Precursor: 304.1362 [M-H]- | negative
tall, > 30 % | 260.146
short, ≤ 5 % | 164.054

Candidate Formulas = C17H20FNO3 (+2.5 ppm), C13H19N7S (+4.0 ppm), C9H19N7O5 (-4.2 ppm), C15H17F2N5 (-5.7 ppm), C15H20ClN5 (+9.0 ppm); 26 CHNOPSFCl formulas within 10 ppm
Formula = C17H20FNO3
Name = 2-[2-(cyclohex-1-en-1-yl)acetamido]-2-(4-fluoro-3-methylphenyl)acetic acid
Smiles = Cc1cc(C(NC(=O)CC2=CCCCC2)C(=O)O)ccc1F
Instrument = Bruker timsTOF Pro 2
Collision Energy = 20 eV
Ccs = 263.4
